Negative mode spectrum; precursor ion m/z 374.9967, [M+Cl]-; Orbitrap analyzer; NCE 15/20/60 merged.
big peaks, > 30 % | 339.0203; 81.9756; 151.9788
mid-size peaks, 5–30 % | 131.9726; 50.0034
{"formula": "C10H11F3N4O2S2", "smiles": "n1(C)ncc(C)c1S(=O)(=O)NCc1nc(C(F)(F)F)cs1"}
